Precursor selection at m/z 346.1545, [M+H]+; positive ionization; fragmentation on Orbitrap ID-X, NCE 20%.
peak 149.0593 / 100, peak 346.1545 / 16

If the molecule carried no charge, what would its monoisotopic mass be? 345.1477. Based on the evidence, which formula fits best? C21H19N3O2. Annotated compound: 4-ethoxy-N'-[phenyl(2-pyridinyl)methylene]benzohydrazide. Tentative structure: CCOc1ccc(C(=O)NN=C(c2ccccc2)c2ccccn2)cc1.
